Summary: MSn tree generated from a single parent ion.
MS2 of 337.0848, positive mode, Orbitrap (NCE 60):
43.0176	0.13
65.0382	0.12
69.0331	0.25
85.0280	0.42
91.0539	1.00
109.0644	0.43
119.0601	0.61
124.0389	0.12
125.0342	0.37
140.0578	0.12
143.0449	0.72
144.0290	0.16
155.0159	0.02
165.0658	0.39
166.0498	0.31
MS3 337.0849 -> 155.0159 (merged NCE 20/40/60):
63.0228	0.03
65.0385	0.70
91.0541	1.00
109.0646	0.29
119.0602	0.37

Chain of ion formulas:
C15H17N2O5S+ -(C8H10N2O3)-> C7H7O2S+
- Precursor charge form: [M+H]+
- Proposed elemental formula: C15H16N2O5S
- Structure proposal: CC(=O)c1c(NNS(=O)(=O)c2ccc(C)cc2)oc(C)cc1=O
- Identify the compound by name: N'-(3-acetyl-4-hydroxy-6-methyl-2H-pyran-2-ylidene)-4-methylbenzenesulfonohydrazide
